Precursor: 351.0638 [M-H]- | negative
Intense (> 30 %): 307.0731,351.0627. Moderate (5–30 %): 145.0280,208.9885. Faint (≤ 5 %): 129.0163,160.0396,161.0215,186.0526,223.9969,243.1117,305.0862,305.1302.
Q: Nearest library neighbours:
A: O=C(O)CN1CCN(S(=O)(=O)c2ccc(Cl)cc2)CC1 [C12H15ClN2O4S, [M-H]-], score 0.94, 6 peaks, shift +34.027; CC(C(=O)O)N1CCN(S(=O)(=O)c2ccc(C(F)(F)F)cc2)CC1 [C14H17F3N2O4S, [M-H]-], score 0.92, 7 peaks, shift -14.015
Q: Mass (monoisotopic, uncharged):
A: 352.0705
Q: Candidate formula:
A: C13H15F3N2O4S
Q: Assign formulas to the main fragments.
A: 307.0731 C12H14F3N2O2S-, 208.9885 C7H4F3O2S-
Q: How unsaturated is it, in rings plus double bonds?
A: 6
Q: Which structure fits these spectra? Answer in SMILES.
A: O=C(O)CN1CCN(S(=O)(=O)c2cccc(C(F)(F)F)c2)CC1
Q: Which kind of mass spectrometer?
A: Bruker timsTOF Pro 2
Q: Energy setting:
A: stepped 20/40/60 eV
Q: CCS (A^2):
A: 179.6
